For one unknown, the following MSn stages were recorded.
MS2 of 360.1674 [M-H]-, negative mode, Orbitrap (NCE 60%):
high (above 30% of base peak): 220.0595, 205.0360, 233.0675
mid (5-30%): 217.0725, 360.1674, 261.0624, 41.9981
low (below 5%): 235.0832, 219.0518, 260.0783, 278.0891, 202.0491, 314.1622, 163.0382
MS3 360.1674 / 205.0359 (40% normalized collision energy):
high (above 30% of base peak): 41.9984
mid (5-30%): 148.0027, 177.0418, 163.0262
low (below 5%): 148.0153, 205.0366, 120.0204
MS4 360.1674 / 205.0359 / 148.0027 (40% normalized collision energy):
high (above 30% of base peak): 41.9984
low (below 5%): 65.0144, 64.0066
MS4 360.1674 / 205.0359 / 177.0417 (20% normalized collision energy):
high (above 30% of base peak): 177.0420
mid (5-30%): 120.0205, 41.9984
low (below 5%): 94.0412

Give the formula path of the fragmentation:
C17H22N5O4-, minus C9H17NO gives C8H5N4O3-, minus CO gives C7H5N4O2-
1. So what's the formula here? C17H23N5O4
2. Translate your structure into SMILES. Cn1c(=O)c2nc(CCC(=O)NC3CCCCC3)c(=O)[nH]c2n(C)c1=O
